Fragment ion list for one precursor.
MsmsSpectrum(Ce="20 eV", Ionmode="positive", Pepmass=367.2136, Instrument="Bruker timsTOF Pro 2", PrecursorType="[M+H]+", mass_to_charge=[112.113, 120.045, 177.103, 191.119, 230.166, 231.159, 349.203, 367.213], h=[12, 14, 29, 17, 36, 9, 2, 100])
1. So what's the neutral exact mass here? 366.2056
2. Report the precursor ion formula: C21H27N4O2+
3. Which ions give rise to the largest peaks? 230.166 C14H20N3+; 191.119 C11H15N2O+; 177.103 C10H13N2O+; 120.045 C7H6NO+; 112.113 C7H14N+
4. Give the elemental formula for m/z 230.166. C14H20N3+
5. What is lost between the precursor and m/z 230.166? C7H7NO2
6. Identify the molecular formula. C21H26N4O2
7. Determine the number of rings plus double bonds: 11
8. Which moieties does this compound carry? amide; pyridine; piperazine
9. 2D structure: Cc1cncc(C(=O)N2CC(C)(C)N(C(=O)c3cncc(C)c3)CC2C)c1
